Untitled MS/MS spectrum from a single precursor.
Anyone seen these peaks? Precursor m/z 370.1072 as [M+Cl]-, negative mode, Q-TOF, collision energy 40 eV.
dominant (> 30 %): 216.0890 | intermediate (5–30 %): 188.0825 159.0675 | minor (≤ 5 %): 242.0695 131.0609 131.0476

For [M+Cl]- the neutral molecule weighs 370.1072 - 34.9694 = 335.1378.
formula_candidates=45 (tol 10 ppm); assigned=C18H17N5O2; error=-1.3 ppm; rdbe=13
Fragment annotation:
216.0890 C10H10N5O-, loss of C8H7ClO
159.0675 C8H7N4-, loss of C10H10ClNO2
Bond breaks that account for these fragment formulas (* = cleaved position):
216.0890 *NCC(=O)Nc1ccc(-c2nnc[nH]2)cc1
159.0675 *Nc1ccc(-c2nnc[nH]2)cc1
All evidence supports C18H17N5O2 with the connectivity O=C(Cc1ccccc1)NCC(=O)Nc1ccc(-c2nnc[nH]2)cc1.
